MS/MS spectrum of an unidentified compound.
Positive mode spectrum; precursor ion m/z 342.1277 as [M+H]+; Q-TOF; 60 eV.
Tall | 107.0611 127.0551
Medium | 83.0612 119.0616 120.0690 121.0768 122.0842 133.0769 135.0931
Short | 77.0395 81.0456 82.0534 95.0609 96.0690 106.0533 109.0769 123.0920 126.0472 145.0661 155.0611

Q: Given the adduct [M+H]+, what is the neutral mass? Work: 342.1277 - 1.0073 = 341.1204 Da.
Formula: C18H19N3O2S, +1.8 ppm, RDBE 11 (one of 64 candidates at 10 ppm).
Main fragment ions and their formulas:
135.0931 C8H11N2+, loss of C10H9NO2S
127.0551 C10H7+, loss of C8H13N3O2S
121.0768 C7H9N2+, loss of C11H11NO2S
120.0690 C7H8N2+, loss of C11H12NO2S
107.0611 C6H7N2+, loss of C12H13NO2S
Bond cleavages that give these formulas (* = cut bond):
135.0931 *CCCC(*)c1nccn1C
127.0551 *c1ccc2ccccc2c1
121.0768 *CCC(*)c1nccn1C
120.0690 *CCC(*)c1nccn1C
Structure: C1(c2nccn2C)CCCN1S(=O)(=O)c1ccc2ccccc2c1 (C18H19N3O2S).
